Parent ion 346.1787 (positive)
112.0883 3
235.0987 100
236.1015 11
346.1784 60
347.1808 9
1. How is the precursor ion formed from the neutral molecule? [M+H]+
2. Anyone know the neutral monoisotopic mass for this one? 345.1702
3. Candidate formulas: C16H28NO5P (+2.6 ppm), C19H19N7 (+3.6 ppm), C13H26F3N3O2S (+4.8 ppm), C18H23N3O4 (+7.4 ppm); 48 CHNOPSFCl formulas within 10 ppm
4. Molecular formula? C19H19N7
5. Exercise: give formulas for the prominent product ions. 235.0987 C14H11N4+
6. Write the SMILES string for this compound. CCn1cnnc1CCNc1cc(C)c(C#N)c2nc3ccccc3n12
7. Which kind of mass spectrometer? Bruker timsTOF Pro 2
8. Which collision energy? 20 eV
9. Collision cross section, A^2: 186.6
